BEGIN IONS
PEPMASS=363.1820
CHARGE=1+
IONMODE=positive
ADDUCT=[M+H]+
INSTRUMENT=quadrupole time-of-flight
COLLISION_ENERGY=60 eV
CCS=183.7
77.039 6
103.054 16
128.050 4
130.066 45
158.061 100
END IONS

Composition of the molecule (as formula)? C21H22N4O2
Elucidated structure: Cn1cc(C(=O)N2CCC(C(=O)Nc3ccccn3)CC2)c2ccccc21
